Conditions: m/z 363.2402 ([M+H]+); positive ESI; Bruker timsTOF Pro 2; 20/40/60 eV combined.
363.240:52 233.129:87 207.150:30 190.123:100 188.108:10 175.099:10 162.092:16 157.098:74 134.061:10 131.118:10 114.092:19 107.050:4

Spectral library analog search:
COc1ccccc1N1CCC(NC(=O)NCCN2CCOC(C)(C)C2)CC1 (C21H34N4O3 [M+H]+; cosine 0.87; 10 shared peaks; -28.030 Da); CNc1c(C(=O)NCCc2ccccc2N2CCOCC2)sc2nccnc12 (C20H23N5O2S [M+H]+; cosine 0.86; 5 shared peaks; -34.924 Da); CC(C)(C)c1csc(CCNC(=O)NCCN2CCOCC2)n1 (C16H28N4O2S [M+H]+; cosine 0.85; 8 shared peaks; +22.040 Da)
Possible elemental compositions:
C19H30N4O3 (+3.1 ppm), C16H34N4O3S (-6.2 ppm), C19H33ClF2N2 (+8.0 ppm), C16H32ClFN6 (-8.8 ppm); 21 CHNOPSFCl formulas within 10 ppm
Proposed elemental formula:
C19H30N4O3
Putative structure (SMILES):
COc1cccc(N2CCCC(NC(=O)NCCN3CCOCC3)C2)c1
